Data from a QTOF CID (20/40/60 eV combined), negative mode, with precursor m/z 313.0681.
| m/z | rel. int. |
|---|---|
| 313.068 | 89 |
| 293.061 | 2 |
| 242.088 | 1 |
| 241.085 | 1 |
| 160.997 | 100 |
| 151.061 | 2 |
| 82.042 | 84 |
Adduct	[M-H]-
Neutral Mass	314.0746
Candidate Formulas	C12H20ClFO4S (-0.3 ppm), C13H13ClF2N4O (+2.5 ppm), C11H19ClO8 (-4.7 ppm), C9H20ClN4O2PS (+6.6 ppm); 68 CHNOPSFCl formulas within 10 ppm
Formula	C13H13ClF2N4O
Fragments	160.997 C7H4ClF2-; 82.042 C3H4N3-
Rdbe	8
Smiles	Cc1nncn1CCNC(=O)C(F)(F)c1cccc(Cl)c1
